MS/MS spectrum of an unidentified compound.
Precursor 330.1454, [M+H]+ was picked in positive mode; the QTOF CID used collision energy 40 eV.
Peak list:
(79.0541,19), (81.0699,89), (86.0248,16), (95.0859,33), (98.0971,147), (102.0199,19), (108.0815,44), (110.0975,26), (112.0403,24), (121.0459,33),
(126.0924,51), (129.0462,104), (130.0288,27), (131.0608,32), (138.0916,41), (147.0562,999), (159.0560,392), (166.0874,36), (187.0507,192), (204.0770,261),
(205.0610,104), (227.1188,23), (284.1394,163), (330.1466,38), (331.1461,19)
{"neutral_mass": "329.1376", "precursor_ion": "C17H20N3O4+", "formula": "C17H19N3O4", "smiles": "O=C(Cn1cnc2ccccc2c1=O)NC1(C(=O)O)CCCCC1"}
